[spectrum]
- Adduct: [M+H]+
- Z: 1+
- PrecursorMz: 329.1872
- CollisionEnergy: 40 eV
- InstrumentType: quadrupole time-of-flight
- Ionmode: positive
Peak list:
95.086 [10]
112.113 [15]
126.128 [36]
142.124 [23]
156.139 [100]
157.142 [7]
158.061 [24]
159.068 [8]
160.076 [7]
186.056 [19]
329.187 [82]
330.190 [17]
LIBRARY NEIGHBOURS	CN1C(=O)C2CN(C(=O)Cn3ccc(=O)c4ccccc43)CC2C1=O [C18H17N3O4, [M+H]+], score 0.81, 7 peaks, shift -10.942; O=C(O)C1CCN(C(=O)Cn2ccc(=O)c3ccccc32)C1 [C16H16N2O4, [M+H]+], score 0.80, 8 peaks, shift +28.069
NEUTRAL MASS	328.1787
FORMULA	C19H24N2O3
FRAGMENTS	186.056 C11H8NO2+; 158.061 C10H8NO+; 156.139 C9H18NO+; 142.124 C8H16NO+; 126.128 C8H16N+
SMILES	CCCC1(CO)CCN(C(=O)Cn2ccc(=O)c3ccccc32)C1
